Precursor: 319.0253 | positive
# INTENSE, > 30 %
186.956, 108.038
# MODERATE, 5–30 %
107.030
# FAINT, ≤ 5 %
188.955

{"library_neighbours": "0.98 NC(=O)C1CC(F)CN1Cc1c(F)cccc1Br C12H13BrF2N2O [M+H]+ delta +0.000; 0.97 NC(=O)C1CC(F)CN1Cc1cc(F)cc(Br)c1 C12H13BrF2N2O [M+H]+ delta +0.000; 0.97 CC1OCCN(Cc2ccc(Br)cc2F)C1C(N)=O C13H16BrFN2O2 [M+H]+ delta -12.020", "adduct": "[M+H]+", "formula": "C12H13BrF2N2O", "precursor_ion": "C12H14BrF2N2O+", "smiles": "c1(F)ccc(Br)cc1CN1CC(F)CC1C(N)=O", "name": "rac-(2R,4S)-1-[(5-bromo-2-fluorophenyl)methyl]-4-fluoropyrrolidine-2-carboxamide", "instrument": "Bruker timsTOF Pro 2", "collision_energy": "60 eV", "ccs": "158.5"}
